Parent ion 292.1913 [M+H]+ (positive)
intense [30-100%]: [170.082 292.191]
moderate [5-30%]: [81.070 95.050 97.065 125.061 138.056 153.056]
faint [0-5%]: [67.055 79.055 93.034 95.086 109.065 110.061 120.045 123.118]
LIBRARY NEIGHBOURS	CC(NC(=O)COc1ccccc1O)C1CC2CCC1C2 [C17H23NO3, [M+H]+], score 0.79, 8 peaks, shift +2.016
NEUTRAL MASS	291.1834
FORMULA	C17H25NO3
SMILES	COC(=O)C12CC(C(=O)NC(C3CCC3)C3CCC3)(C1)C2
INSTRUMENT	Bruker timsTOF Pro 2
COLLISION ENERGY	20 eV
CCS	176.7
